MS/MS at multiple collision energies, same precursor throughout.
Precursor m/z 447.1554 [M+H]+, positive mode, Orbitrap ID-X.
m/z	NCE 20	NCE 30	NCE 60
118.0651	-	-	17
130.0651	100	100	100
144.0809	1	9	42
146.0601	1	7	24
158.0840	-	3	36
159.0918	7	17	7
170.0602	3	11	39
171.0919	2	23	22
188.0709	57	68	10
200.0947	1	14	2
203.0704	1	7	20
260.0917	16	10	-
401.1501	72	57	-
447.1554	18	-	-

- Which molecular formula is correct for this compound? C25H22N2O6
- Structure, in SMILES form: c1cccc2[nH]cc(CC(NC(=O)COc3ccc4c5c(c(=O)oc4c3)CCC5)C(=O)O)c12
